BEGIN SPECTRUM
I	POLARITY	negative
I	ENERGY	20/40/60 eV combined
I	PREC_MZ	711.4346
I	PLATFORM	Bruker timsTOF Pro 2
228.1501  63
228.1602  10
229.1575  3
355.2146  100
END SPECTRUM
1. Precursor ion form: [2M-H]-
2. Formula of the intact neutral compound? C20H28N4O2
3. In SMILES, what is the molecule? Cc1cccc(-n2nc(C(C)(C)C)cc2NC(=O)NC2CCOCC2)c1
